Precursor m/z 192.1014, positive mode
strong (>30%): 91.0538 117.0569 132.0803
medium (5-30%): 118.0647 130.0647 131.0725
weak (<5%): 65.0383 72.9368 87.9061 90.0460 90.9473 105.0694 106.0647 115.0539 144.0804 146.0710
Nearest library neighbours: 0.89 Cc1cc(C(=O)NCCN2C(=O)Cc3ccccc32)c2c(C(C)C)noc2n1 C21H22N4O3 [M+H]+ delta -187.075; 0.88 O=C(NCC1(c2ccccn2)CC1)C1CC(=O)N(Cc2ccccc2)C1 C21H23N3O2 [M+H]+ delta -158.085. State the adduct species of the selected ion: [M+H]+. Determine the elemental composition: C11H13NO2. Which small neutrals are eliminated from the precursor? C2H4O2 (acetic acid) to 132.0803. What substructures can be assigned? carboxylic acid; aniline nitrogen; benzene ring. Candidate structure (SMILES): CN1CC(CC(=O)O)c2ccccc21. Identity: 2-(1-methyl-2,3-dihydro-1H-indol-3-yl)acetic acid. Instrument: Orbitrap ID-X. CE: NCE 60.
